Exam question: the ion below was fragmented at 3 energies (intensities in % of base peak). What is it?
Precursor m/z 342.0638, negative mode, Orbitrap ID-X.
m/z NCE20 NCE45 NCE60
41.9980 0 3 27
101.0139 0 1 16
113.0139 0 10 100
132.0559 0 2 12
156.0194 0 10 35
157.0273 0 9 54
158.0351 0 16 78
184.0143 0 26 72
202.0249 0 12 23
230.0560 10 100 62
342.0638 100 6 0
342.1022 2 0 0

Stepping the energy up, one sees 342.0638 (C17H13ClN3O3-) lose its lead to 113.0139 (C7HN2-).
Ionized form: [M-H]-
Label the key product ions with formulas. 230.0560 C11H8N3O3-; 202.0249 C9H4N3O3-; 184.0143 C9H2N3O2-; 158.0351 C8H4N3O-; 157.0273 C8H3N3O-; 156.0194 C8H2N3O-; 132.0559 C7H6N3-; 113.0139 C7HN2-
Which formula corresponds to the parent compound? C17H14ClN3O3
Output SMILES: CCOC(=O)c1cnn2ccc(NC(=O)c3ccccc3Cl)cc12
